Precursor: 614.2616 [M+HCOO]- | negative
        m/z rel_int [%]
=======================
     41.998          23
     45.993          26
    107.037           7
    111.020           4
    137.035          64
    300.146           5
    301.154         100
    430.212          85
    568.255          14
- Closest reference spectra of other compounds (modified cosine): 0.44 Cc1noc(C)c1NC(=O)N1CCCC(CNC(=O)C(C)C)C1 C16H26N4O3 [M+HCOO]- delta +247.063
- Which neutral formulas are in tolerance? C21H39F3N9O2PS (-0.6 ppm), C32H35N5O5 (-0.7 ppm), C21H44F4N5O2PS2 (+4.2 ppm), C29H45Cl2N3O2S (+4.3 ppm); 189 CHNOPSFCl formulas within 5 ppm
- Neutral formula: C32H35N5O5
- Main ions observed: 430.212 C26H28N3O3-; 301.154 C17H21N2O3-; 137.035 C6H5N2O2-; 45.993 NO2-; 41.998 CNO-
- Precursor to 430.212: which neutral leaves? C7H8N2O4
- Canonical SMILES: COc1ccc(C2(CNC(=O)C(Cc3c[nH]c4ccccc34)NC(=O)Nc3ccc([N+](=O)[O-])cc3)CCCCC2)cc1
- Name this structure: ML-18
- Instrument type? Orbitrap ID-X, MSn scans merged into one pseudo-MS2
- Which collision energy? merged NCE 15/20/40/60
